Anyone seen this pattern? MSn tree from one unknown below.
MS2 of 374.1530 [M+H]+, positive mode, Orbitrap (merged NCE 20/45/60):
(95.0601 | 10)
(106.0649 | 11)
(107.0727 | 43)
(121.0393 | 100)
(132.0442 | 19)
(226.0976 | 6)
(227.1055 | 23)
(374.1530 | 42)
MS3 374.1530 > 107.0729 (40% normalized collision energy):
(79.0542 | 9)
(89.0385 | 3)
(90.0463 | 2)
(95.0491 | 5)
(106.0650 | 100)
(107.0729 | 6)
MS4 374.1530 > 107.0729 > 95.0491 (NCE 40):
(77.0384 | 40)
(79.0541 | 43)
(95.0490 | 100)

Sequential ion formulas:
C19H24N3O3S+ -(C12H15N2O3S)-> C7H9N+
1. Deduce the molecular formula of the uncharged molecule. C19H23N3O3S
2. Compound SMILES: O=C(Nc1cccnc1)Nc1cccc(CS(=O)(=O)C2CCCCC2)c1
